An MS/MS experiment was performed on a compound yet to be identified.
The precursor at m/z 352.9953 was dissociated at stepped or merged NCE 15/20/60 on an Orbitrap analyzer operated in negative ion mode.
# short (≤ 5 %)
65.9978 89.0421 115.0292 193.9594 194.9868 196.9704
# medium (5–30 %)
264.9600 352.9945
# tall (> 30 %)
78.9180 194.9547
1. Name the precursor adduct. [M-H]-
2. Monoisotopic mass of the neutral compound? 354.0038
3. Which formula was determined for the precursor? C14H14BrN2O2S-
4. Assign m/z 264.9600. C10H6BrN2O2-
5. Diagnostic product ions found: 78.9180 = bromide
6. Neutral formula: C14H15BrN2O2S
7. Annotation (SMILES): CC(C)CSc1nc(O)cc(=O)n1-c1ccc(Br)cc1
